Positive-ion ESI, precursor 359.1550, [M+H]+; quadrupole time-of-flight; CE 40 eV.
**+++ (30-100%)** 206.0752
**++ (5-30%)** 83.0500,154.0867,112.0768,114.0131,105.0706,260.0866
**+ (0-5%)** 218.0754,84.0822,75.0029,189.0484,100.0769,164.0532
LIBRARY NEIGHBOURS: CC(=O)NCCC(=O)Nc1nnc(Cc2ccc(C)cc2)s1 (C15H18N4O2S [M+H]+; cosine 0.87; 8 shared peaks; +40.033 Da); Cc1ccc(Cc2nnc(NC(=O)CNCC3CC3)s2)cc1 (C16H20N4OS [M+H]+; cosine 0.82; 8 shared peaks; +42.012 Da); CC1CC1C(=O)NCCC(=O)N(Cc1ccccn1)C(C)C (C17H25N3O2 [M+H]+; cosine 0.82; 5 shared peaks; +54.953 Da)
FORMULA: C18H22N4O2S
PRECURSOR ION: C18H23N4O2S+
FRAGMENTS: 206.0752 C10H12N3S+; 154.0867 C8H12NO2+; 114.0131 C3H4N3S+; 112.0768 C6H10NO+; 83.0500 C5H7O+
SMILES: Cc1ccc(Cc2nnc(NC(=O)CCNC(=O)C3CCC3)s2)cc1
